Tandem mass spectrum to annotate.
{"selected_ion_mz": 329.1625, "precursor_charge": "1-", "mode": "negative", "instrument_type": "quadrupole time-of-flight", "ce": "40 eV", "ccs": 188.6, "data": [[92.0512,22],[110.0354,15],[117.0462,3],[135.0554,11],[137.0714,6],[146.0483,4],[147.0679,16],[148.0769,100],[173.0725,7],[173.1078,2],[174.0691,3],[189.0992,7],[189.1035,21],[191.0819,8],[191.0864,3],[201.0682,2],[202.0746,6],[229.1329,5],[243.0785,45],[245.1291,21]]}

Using [M-H]-, the arithmetic 329.1625 + 1.0073 gives 330.1698 Da for M.
Note: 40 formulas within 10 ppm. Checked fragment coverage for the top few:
C17H22N4O3 +1.8 ppm, 100%
C11H23N8O2P +4.9 ppm, 99%
C10H19FN10O2 +6.4 ppm, 100%
Coverage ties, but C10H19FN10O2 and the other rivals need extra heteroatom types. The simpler C17H22N4O3 is right (+1.8 ppm; RDBE 9).
What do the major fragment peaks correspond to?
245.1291 C14H17N2O2-, loss of C3H4N2O
189.1035 C11H13N2O-, loss of C6H8N2O2
148.0769 C9H10NO-, loss of C8H11N3O2
110.0354 C4H4N3O-, loss of C13H17NO2
92.0512 C6H6N-, loss of C11H15N3O3
These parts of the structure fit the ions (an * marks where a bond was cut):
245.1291 *C(NC(=O)c1cccc(NC(=O)CC)c1)C(C)C
189.1035 *Nc1cccc(C(=O)NC(*)C(C)C)c1
148.0769 *c1cccc(NC(=O)CC)c1
110.0354 *NC(*)c1nc(C)no1
Name: N-[2-methyl-1-(3-methyl-1,2,4-oxadiazol-5-yl)propyl]-3-propanamidobenzamide; Formula: C17H22N4O3; SMILES: CCC(=O)Nc1cccc(C(=O)NC(c2nc(C)no2)C(C)C)c1
